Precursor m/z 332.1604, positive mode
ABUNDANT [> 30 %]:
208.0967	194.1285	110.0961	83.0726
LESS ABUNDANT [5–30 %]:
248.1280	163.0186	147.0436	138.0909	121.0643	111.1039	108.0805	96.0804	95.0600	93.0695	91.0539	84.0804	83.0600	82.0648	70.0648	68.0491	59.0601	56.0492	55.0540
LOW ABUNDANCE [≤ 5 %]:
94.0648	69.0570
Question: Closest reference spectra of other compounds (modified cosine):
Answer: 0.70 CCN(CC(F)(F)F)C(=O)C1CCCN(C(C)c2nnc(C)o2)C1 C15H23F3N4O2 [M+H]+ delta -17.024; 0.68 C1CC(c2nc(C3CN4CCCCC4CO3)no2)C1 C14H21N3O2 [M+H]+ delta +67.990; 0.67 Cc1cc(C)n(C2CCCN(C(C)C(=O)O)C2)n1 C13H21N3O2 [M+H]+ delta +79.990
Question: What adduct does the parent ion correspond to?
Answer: [M+H]+
Question: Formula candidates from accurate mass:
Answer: C17H21N3O4 (-0.2 ppm), C17H27ClFNS (-1.7 ppm), C13H25F3NO3P (+2.1 ppm), C18H22FN3S (+3.9 ppm); 20 CHNOPSFCl formulas within 5 ppm
Question: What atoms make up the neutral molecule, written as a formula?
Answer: C17H21N3O4
Question: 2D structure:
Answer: Cc1noc(C2CCCN(CCOc3cccc(C(=O)O)c3)C2)n1
Question: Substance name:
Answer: 3-{2-[3-(3-methyl-1,2,4-oxadiazol-5-yl)piperidin-1-yl]ethoxy}benzoic acid
Question: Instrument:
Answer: Orbitrap ID-X
Question: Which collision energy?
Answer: NCE 45%
